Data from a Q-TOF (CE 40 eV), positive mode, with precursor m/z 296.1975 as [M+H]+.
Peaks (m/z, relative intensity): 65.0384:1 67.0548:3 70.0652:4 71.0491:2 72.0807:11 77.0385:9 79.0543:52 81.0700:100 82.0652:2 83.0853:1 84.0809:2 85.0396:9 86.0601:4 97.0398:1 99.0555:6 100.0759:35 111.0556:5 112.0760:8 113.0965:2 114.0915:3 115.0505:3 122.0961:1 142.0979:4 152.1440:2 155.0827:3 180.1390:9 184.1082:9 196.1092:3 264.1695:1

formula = C15H25N3O3
smiles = COCC1(CN2CC(C)OC(c3nnc(C)o3)C2)CCC1
name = (2R,6R)-4-{[1-(methoxymethyl)cyclobutyl]methyl}-2-methyl-6-(5-methyl-1,3,4-oxadiazol-2-yl)morpholine
